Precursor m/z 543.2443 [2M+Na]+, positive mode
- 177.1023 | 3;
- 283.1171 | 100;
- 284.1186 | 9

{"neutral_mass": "260.1273", "formula": "C13H16N4O2", "fragments": "283.1171 C13H16N4NaO2+", "groups": "amide, pyridine", "smiles": "Cc1cccc(C(=O)NC(C)(C)c2noc(C)n2)n1", "name": "6-methyl-N-[2-(5-methyl-1,2,4-oxadiazol-3-yl)propan-2-yl]pyridine-2-carboxamide", "instrument": "Bruker timsTOF Pro 2", "collision_energy": "40 eV", "ccs": "234.8"}
